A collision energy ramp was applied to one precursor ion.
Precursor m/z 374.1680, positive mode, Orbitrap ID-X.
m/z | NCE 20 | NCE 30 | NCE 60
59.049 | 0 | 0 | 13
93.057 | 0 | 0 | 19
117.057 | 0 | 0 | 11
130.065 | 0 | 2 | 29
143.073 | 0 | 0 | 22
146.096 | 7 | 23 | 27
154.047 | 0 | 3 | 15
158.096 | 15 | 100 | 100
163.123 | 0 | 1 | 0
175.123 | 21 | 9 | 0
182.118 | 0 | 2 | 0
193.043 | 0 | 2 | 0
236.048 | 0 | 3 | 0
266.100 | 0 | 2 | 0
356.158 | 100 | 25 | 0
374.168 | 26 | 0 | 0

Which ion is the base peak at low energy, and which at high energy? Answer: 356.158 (C17H21F3N3O2+) and 158.096 (C11H12N+), respectively.
Name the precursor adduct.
[M+H]+
Elemental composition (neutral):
C17H22F3N3O3
Molecular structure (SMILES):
CC(C)(NC(=O)C(F)(F)F)C(=O)N1CCC(O)(Cc2ccccn2)CC1
